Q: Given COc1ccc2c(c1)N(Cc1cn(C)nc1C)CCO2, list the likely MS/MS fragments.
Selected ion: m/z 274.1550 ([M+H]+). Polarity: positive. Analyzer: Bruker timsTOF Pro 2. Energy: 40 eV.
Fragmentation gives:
68.050 72
82.066 194
95.061 59
97.077 97
109.077 999
111.092 31
135.032 45
137.060 25
150.056 212
165.079 34
178.087 216
